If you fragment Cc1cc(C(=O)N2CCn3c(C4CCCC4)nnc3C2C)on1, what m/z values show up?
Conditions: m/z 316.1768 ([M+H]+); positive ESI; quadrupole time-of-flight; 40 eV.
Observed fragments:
30-100%	164.1190 [C9H14N3+]
5-30%	191.1300 [C10H15N4+],153.0666 [C7H9N2O2+],110.0244 [C5H4NO2+],96.0561 [C4H6N3+],82.0297 [C4H4NO+]
0-5%	316.1778 [C16H22N5O2+],205.1453 [C11H17N4+],179.0824 [C9H11N2O2+],122.0719 [C6H8N3+]
